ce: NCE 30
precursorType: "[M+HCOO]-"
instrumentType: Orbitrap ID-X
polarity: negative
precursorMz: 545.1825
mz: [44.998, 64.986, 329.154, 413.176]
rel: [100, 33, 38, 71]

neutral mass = 500.1844
precursor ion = C26H32F3O7S-
fragments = 64.986 CH2FS-, 44.998 CHO2-
formula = C25H31F3O5S
rdbe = 9
class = Lipids and lipid-like molecules > Steroids and steroid derivatives > Steroid esters
groups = ester; ketone; alcohol; thioether; steroid-type tetracycle
smiles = CCC(=O)OC1(C(=O)SCF)C(C)CC2C3CC(F)C4=CC(=O)C=CC4(C)C3(F)C(O)CC21C
name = Fluticasone propionate
